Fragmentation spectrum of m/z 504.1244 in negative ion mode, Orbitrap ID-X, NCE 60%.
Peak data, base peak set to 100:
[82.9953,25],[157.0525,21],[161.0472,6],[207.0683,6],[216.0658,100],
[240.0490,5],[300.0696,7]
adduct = [M+Cl]-
neutral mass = 469.1559
precursor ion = C25H27ClNO6S-
fragments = 300.0696 C16H14NO3S-; 240.0490 C14H10NOS-; 216.0658 C12H10NO3-
formula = C25H27NO6S
rdbe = 13
class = Phenylquinolines
groups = ester, ketone, methoxy, benzene ring, thiophene
smiles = COC(=O)C1=C(C)NC2=C(C(=O)CC(c3cccs3)C2)C1c1ccc(OC)c(OC)c1OC
